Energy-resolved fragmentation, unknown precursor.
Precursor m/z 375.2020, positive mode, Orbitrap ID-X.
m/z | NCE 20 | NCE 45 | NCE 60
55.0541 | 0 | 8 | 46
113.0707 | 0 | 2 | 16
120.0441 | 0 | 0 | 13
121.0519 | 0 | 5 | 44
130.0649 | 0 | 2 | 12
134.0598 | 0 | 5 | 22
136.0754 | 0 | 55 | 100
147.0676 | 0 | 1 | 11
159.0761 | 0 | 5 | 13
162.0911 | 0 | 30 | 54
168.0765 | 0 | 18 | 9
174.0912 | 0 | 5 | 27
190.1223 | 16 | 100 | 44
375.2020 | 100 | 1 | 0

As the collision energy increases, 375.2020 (C19H27N4O4+) gives way to 136.0754 (C8H10NO+) as the dominant ion.
Question: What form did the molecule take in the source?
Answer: [M+H]+
Question: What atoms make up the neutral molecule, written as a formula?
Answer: C19H26N4O4
Question: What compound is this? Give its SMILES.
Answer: COc1ccccc1N1CCC(NC(=O)CN2C(=O)NC(C)(C)C2=O)CC1
